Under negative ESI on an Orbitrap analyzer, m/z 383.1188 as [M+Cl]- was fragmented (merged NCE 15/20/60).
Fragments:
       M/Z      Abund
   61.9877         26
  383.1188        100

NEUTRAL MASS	348.1508
PRECURSOR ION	C18H24ClN2O3S-
FORMULA	C18H24N2O3S
RDBE	8
GROUPS	alcohol, urea, benzene ring, thiophene
SMILES	CCOc1ccccc1NC(=O)NCCC(CCO)c1cccs1
